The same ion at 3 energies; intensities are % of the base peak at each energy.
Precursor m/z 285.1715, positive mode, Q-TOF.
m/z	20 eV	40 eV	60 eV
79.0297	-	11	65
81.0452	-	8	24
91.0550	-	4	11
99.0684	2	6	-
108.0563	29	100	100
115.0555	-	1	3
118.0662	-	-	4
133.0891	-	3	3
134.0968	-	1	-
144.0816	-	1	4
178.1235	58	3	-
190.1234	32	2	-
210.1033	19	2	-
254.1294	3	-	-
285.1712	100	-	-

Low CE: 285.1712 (C16H21N4O+) most intense. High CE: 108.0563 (C5H6N3+) most intense.
{"adduct": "[M+H]+", "fragments": "210.1033 C13H12N3+, 190.1234 C12H16NO+, 178.1235 C11H16NO+, 108.0563 C5H6N3+, 91.0550 C7H7+, 81.0452 C4H5N2+, 79.0297 C4H3N2+", "formula": "C16H20N4O", "smiles": "CN1CCOC(CNc2cnccn2)C1c1ccccc1"}
